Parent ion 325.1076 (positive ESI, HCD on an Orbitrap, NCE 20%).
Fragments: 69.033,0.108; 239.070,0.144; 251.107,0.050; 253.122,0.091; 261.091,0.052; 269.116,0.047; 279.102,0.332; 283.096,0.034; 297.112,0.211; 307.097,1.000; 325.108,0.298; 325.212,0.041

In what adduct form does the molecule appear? [M+H-2H2O]+
Which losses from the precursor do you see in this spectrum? H2O (water) to 307.097; CO (carbon monoxide) to 297.112
Identify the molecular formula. C19H20O7
Tentative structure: CC1CC(=O)C2C(O)(C1)CC(O)C13OC21C(=O)c1cccc(O)c1C3O
